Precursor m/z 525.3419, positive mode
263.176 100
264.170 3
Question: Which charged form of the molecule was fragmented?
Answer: [2M+H]+
Question: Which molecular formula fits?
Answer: C15H22N2O2
Question: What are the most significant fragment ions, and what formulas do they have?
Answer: 263.176 C15H23N2O2+
Question: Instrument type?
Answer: Bruker timsTOF Pro 2
Question: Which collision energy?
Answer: 20 eV
Question: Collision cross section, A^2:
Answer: 228.1
